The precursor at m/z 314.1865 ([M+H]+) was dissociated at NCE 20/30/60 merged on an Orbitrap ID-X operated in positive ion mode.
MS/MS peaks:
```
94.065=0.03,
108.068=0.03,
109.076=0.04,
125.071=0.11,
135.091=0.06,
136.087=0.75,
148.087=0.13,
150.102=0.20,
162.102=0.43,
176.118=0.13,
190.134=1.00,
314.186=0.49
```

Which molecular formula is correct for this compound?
C18H23N3O2
Inferred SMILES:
COc1ccc(OC2CCN(c3ncc(C)c(C)n3)CC2)cc1
